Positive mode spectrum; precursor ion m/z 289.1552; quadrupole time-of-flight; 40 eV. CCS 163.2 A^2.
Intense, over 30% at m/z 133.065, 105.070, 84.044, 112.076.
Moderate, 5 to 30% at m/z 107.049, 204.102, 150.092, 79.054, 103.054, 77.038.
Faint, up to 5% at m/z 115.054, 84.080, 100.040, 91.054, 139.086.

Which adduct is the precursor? [M+H]+. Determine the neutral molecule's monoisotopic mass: 288.1474. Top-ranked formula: C16H20N2O3. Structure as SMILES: CCN1CC(C(=O)NC2COc3ccccc3C2)CC1=O. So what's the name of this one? N-(3,4-dihydro-2H-1-benzopyran-3-yl)-1-ethyl-5-oxopyrrolidine-3-carboxamide.
